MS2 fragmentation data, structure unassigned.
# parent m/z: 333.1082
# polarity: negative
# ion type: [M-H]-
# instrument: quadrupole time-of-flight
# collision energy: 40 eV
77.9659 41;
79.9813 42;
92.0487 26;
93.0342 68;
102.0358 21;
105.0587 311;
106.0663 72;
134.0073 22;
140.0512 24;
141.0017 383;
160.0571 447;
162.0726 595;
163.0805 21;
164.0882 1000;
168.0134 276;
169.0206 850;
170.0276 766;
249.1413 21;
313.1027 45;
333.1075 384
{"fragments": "170.0276 C7H8NO2S-; 168.0134 C7H6NO2S-; 164.0882 C10H11FN-; 162.0726 C10H9FN-; 160.0571 C10H7FN-; 141.0017 C6H5O2S-; 106.0663 C7H8N-; 105.0587 C7H7N-", "formula": "C17H19FN2O2S", "groups": "aniline nitrogen, sulfonamide, benzene ring, aryl fluoride", "smiles": "Cc1cc(F)cc2c1N(Cc1ccccc1S(N)(=O)=O)CCC2", "name": "2-[(6-fluoro-8-methyl-1,2,3,4-tetrahydroquinolin-1-yl)methyl]benzene-1-sulfonamide"}
